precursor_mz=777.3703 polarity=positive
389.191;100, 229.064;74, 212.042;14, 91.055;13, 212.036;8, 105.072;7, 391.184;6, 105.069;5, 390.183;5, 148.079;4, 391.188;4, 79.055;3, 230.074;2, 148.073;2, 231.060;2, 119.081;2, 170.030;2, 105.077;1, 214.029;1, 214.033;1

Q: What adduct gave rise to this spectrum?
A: [2M+H]+
Q: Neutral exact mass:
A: 388.1821
Q: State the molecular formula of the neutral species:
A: C21H28N2O3S
Q: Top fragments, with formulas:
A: 229.064 C9H13N2O3S+; 212.036 C9H10NO3S+; 148.079 C6H14NOS+; 105.069 C8H9+; 91.055 C7H7+; 79.055 C6H7+
Q: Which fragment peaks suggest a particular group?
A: 91.055 = benzyl/tropylium
Q: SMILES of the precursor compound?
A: CC(=O)Nc1cc(S(=O)(=O)NCC(Cc2ccccc2)C(C)C)ccc1C
Q: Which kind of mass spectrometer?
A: Bruker timsTOF Pro 2
Q: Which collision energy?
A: 40 eV
Q: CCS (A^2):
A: 264.8
